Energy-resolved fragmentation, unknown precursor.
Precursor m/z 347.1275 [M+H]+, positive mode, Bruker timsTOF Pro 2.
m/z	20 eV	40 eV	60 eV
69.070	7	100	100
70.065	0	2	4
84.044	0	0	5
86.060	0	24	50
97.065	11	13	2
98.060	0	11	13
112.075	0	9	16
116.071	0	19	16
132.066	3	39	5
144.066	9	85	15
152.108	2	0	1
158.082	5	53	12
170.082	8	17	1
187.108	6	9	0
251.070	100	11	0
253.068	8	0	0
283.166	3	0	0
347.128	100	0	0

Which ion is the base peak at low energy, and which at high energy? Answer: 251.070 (C8H15N2O5S+) and 69.070 (C5H9+), respectively.
{"fragments": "251.070 C8H15N2O5S+, 132.066 C5H10NO3+, 116.071 C5H10NO2+, 112.075 C6H10NO+, 98.060 C5H8NO+, 97.065 C6H9O+, 86.060 C4H8NO+, 69.070 C5H9+", "formula": "C14H22N2O6S", "smiles": "O=C(O)C1CN(S(=O)(=O)C2CN(C(=O)C3CCCC3)C2)CCO1"}
